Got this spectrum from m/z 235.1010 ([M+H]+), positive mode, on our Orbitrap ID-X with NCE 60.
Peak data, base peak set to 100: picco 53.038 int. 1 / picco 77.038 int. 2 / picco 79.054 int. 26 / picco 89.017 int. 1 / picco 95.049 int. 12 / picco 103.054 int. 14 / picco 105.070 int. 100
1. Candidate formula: C11H14N4S
2. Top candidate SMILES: n1c(SC)n[nH]c1NCc1cccc(C)c1
